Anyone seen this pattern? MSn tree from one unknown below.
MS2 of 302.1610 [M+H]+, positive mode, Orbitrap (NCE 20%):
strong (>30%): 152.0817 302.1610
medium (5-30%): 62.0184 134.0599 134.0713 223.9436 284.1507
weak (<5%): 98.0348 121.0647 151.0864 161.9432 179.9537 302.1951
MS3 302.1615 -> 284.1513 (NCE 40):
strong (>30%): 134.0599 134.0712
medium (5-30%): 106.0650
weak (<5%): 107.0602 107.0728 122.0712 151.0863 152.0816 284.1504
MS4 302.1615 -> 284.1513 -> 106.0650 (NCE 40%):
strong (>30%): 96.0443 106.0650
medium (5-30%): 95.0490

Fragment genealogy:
C15H20N5O2+ -(H2O)-> C15H18N5O+ -(C8H10N4O)-> C7H8N+
1. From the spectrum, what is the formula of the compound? C15H19N5O2
2. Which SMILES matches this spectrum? CCc1cnccc1C(=O)NCC1CCC(c2ncn[nH]2)O1
